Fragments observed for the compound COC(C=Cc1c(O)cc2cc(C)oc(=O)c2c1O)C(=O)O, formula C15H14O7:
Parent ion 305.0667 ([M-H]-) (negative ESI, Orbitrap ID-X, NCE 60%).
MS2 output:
strong (>30%): 159.045 [C10H7O2-] 201.055 [C12H9O3-] 217.050 [C12H9O4-]
medium (5-30%): 41.003 [C2HO-] 81.034 [C5H5O-] 130.042 [C9H6O-] 131.050 [C9H7O-] 143.050 145.066 149.024 [C8H5O3-] 157.066 [C11H9O-] 158.037 [C10H6O2-] 173.060 [C11H9O2-] 185.024 [C11H5O3-] 186.032 [C11H6O3-] 187.039 [C11H7O3-] 203.034 [C11H7O4-] 215.034 [C12H7O4-] 229.050 [C13H9O4-]
